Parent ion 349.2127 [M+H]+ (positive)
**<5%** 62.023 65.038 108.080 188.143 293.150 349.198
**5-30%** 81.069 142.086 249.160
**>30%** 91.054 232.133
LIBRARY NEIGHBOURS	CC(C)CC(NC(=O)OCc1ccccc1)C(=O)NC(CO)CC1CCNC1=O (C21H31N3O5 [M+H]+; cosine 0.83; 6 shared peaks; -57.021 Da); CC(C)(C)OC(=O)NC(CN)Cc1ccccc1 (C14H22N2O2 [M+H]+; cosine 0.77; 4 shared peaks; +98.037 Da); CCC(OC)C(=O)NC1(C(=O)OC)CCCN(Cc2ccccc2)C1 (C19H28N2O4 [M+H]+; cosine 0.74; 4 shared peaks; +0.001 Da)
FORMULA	C19H28N2O4
PRECURSOR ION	C19H29N2O4+
SMILES	CC(C)(C)OC(=O)NC1CCCC(NC(=O)OCc2ccccc2)C1
NAME	Benzyl tert-Butyl ((1S,3S)-cyclohexane-1,3-diyl)dicarbamate
INSTRUMENT	Orbitrap ID-X
COLLISION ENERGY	stepped or merged NCE 20/30/60
